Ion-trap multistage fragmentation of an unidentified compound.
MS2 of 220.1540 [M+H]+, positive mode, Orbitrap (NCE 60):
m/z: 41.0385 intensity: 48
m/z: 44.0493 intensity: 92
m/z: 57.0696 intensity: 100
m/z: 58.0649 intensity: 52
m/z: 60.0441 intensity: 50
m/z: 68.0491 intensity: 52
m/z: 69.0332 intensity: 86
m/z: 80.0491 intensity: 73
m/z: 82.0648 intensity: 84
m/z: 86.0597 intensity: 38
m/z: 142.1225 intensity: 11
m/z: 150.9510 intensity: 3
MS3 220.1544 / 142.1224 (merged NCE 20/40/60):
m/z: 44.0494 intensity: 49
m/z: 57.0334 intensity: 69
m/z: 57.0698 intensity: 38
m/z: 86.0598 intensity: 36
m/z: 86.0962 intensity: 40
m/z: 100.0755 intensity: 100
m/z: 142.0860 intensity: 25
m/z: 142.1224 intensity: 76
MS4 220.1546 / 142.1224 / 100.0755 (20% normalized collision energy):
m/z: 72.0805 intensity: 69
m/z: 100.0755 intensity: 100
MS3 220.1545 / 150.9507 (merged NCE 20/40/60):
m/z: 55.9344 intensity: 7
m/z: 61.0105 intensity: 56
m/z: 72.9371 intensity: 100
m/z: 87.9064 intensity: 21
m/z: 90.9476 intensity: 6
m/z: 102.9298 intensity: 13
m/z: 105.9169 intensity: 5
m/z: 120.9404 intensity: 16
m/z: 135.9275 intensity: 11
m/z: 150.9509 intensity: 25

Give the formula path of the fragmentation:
C10H22NO4+, minus C2H6O3 gives C8H16NO+, minus C3H6 gives C5H10NO+
{"formula": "C10H21NO4", "name": "Miglustat", "smiles": "CCCCN1CC(O)C(O)C(O)C1CO"}
